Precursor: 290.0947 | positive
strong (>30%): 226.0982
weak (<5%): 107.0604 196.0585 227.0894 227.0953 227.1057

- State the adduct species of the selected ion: [M+H]+
- Molecular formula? C14H15N3O2S
- Determine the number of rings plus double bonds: 9
- Structure, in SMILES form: c1nc(C(=O)Nc2ccccc2CS(C)=O)cnc1C
- Instrument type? Bruker timsTOF Pro 2
- Collision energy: 20 eV
- CCS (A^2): 161.9
